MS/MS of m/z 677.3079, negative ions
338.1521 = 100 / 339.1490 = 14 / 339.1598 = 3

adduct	[2M-H]-
neutral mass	339.1583
formula	C19H21N3O3
rdbe	11
instrument	Bruker timsTOF Pro 2
collision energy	20 eV
ccs	277.4
